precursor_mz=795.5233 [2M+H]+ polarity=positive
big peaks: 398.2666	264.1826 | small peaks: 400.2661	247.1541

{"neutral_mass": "397.2590", "formula": "C21H31N7O", "smiles": "Cc1nc(C(=O)N(C)C)nc(N2CCC(NCc3cc(C4CCC4)[nH]n3)C2)c1C", "instrument": "Bruker timsTOF Pro 2", "collision_energy": "stepped 20/40/60 eV", "ccs": "280.4"}
